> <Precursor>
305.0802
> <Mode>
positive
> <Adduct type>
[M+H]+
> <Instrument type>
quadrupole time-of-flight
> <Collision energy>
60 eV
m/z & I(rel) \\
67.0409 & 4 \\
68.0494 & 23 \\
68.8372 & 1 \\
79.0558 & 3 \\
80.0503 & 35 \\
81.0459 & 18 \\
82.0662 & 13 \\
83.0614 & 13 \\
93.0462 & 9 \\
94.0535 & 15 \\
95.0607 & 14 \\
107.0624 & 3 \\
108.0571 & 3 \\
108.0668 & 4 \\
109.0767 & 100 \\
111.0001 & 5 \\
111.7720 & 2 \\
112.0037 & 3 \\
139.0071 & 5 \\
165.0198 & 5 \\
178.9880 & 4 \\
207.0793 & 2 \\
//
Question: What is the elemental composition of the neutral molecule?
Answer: C14H13ClN4O2
Question: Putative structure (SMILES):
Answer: c1(=O)onc(-c2ccccc2Cl)n1CCc1ccnn1C
